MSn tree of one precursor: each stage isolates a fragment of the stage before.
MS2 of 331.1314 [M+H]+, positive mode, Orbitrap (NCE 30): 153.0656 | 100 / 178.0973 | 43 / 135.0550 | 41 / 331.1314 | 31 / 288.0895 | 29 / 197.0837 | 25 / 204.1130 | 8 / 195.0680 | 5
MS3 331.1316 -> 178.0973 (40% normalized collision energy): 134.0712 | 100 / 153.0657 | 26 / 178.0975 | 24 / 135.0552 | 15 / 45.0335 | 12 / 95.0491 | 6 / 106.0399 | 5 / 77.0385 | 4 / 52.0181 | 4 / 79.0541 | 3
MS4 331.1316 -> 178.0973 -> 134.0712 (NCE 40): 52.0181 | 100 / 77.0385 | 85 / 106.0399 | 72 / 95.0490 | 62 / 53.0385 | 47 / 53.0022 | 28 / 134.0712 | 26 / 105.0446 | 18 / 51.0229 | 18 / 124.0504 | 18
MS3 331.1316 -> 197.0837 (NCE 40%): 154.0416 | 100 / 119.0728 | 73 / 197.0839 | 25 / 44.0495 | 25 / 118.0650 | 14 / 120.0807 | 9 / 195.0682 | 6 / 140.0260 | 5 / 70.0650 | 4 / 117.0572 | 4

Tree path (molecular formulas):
C17H20ClN4O+ -(C8H8ClN)-> C9H12N3O+ -(C2H4O)-> C7H8N3+
C17H20ClN4O+ -(C7H6N2O)-> C10H14ClN2+
Formula: C17H19ClN4O
Name: 1-(4-CHLOROPHENYL)-4-(3-CYCLOPROPYL-1H-PYRAZOLE-5-CARBONYL)PIPERAZINE
Smiles: O=C(c1cc(C2CC2)[nH]n1)N1CCN(c2ccc(Cl)cc2)CC1
